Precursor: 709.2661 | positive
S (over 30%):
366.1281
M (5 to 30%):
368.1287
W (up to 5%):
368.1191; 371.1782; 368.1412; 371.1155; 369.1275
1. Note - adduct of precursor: [2M+Na]+
2. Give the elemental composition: C15H25N3O2S2
3. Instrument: Bruker timsTOF Pro 2
4. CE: 20 eV
5. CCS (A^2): 263.0
